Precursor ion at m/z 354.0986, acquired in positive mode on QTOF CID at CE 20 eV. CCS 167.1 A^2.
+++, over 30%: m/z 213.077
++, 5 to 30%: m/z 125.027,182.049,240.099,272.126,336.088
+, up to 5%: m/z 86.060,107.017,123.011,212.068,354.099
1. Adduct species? [M+H]+
2. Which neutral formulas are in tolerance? C14H18F3NO4S (+1.3 ppm), C14H17Cl2N7 (-2.6 ppm), C10H17F5N3O3P (-4.1 ppm), C10H18F3NO9 (-5.8 ppm), C10H20ClF3N3O3P (+8.6 ppm); 92 CHNOPSFCl formulas within 10 ppm
3. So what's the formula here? C14H18F3NO4S
4. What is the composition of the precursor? C14H19F3NO4S+
5. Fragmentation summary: 336.088 C14H17F3NO3S+; 182.049 C5H12NO4S+; 125.027 C3H9O3S+
6. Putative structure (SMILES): COCCS(=O)(=O)N1CC(O)CC1c1cccc(C(F)(F)F)c1
